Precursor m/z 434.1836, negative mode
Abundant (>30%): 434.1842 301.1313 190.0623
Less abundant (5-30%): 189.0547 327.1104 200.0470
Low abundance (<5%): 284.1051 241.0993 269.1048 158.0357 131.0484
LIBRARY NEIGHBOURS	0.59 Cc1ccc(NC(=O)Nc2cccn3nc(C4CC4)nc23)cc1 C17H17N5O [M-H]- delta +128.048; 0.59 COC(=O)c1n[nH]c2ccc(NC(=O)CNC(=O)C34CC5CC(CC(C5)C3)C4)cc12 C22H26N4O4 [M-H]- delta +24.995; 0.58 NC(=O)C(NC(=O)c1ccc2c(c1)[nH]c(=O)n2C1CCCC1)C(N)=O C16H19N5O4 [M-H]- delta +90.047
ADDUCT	[M-H]-
NEUTRAL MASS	435.1907
CANDIDATE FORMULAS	C23H25N5O4 (+0.5 ppm), C15H35ClFN5O2S2 (+0.9 ppm), C14H34ClN5O6S (-2.2 ppm), C19H29F3N3O3P (+2.3 ppm), C14H31ClFN5O7 (+2.9 ppm); 145 CHNOPSFCl formulas within 10 ppm
FORMULA	C23H25N5O4
RDBE	14
SMILES	COC(=O)c1n[nH]c2ccc(NC(=O)C3(NC(=O)NCc4ccccc4)CCCC3)cc12
NAME	methyl 5-{1-[(benzylcarbamoyl)amino]cyclopentaneamido}-1H-indazole-3-carboxylate
INSTRUMENT	Bruker timsTOF Pro 2
COLLISION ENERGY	20/40/60 eV combined
CCS	212.0
